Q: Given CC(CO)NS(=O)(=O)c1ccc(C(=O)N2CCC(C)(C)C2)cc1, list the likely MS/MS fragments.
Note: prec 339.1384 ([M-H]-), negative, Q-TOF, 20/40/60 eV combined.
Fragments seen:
above 30% of base peak: [339.138; 218.119]
5-30%: [281.096; 217.134; 202.123]
below 5%: [337.121; 266.086]
Ion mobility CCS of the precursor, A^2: 186.2
